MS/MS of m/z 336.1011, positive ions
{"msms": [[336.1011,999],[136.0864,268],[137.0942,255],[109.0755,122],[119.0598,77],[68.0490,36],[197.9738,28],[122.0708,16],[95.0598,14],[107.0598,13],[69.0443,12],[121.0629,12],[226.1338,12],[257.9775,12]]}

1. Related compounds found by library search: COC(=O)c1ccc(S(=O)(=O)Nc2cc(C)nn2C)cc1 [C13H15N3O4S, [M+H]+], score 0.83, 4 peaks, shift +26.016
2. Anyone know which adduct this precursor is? [M+H]+
3. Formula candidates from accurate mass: C15H17N3O4S (-0.5 ppm), C12H21ClF3NO2S (+1.4 ppm), C16H18NO5P (+4.7 ppm); 40 CHNOPSFCl formulas within 5 ppm
4. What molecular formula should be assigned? C15H17N3O4S
5. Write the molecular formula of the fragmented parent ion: C15H18N3O4S+
6. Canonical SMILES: Cn1cc(NS(=O)(=O)c2ccc(CC(=O)O)cc2)c(C2CC2)n1
7. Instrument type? Orbitrap ID-X
8. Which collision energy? NCE 20%
